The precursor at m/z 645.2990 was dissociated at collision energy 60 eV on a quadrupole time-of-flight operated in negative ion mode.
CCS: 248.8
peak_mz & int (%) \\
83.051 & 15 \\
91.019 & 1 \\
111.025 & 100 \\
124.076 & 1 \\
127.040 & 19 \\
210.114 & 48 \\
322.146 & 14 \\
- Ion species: [2M-H]-
- What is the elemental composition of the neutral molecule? C17H22FNO4
- Note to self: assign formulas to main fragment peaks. 322.146 C17H21FNO4-; 210.114 C11H16NO3-; 127.040 C6H7O3-; 111.025 C6H4FO-; 83.051 C5H7O-
- What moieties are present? carboxylic acid; amide; benzene ring; piperidine; aryl fluoride
- Propose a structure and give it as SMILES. CC(CC(=O)O)CC(=O)N1CCC(Oc2ccc(F)cc2)CC1
